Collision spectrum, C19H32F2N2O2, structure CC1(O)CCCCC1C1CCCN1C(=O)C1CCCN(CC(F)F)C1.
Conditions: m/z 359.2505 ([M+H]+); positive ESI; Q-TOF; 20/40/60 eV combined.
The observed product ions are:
70.0654 78
92.0312 42
94.0467 24
98.0605 29
108.0624 83
120.0625 144
148.0940 999
166.1599 29
176.0888 303
194.0993 22
245.1465 104
341.2407 264
359.2514 646
Collision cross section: 184.3
